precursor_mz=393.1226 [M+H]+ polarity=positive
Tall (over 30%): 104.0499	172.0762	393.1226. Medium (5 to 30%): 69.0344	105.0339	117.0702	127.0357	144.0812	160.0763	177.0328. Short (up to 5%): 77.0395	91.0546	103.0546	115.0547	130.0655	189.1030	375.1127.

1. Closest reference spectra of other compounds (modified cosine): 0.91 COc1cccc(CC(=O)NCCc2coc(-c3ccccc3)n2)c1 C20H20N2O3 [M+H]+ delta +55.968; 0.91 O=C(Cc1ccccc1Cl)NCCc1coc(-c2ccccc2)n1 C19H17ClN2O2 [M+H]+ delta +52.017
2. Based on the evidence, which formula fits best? C20H16F4N2O2
3. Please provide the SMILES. O=C(Cc1ccc(F)cc1C(F)(F)F)NCCc1coc(-c2ccccc2)n1
4. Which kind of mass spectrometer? Bruker timsTOF Pro 2
5. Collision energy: 20/40/60 eV combined
6. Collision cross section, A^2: 181.3
